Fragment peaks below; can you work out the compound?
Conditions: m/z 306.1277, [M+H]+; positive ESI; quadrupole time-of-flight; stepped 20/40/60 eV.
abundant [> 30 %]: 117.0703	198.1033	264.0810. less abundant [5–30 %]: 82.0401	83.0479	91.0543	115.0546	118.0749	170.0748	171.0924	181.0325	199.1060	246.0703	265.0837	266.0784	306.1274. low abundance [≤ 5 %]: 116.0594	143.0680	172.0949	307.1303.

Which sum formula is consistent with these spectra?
C15H19N3O2S
What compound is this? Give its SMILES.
CC(C)n1nccc1NS(=O)(=O)c1ccc2c(c1)CCC2
